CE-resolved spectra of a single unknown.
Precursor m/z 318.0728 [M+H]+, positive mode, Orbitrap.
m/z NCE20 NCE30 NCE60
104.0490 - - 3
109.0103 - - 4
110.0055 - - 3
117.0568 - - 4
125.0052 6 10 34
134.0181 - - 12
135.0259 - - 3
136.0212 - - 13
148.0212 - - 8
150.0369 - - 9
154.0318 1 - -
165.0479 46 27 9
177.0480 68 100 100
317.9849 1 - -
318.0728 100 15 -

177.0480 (C9H9N2S+) becomes the base peak at high energy, while 318.0728 (C15H16N3OS2+) holds that role at low energy.
- Assigned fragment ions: 177.0480 C9H9N2S+; 165.0479 C8H9N2S+; 136.0212 C7H6NS+; 125.0052 C6H5OS+
- Identify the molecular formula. C15H15N3OS2
- SMILES: Cc1csc(C(=O)NCc2cc(-c3cccs3)nn2C)c1
